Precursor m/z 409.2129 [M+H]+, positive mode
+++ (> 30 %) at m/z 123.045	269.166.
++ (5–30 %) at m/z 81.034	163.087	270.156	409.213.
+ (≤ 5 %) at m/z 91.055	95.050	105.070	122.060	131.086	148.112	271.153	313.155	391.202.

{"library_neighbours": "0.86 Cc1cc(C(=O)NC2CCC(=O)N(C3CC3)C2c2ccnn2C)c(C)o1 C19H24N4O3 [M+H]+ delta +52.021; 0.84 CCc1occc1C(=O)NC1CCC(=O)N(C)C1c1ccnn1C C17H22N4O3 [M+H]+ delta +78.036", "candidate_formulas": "C24H28N2O4 (+1.8 ppm), C19H37ClN2OS2 (+5.0 ppm), C14H31F3N4O4S (+9.3 ppm); 96 CHNOPSFCl formulas within 10 ppm", "formula": "C24H28N2O4", "smiles": "Cc1cc(C(=O)NCC(NC(=O)c2cc(C)oc2C)C(C)c2ccccc2)c(C)o1", "instrument": "Bruker timsTOF Pro 2", "collision_energy": "stepped 20/40/60 eV", "ccs": "203.4"}
